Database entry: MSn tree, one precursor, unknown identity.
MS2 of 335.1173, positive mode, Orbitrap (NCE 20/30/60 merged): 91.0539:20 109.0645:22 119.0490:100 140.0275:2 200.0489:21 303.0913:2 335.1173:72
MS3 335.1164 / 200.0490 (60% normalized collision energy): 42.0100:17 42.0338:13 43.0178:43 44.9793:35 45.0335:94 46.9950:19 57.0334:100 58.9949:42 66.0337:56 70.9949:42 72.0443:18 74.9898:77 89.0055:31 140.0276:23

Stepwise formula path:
C15H19N4O3S+, minus C8H9NO gives C7H10N3O2S+
Adduct: [M+H]+
Formula: C15H18N4O3S
Smiles: COC(=O)CSc1nnc(CNC(=O)c2cccc(C)c2)n1C
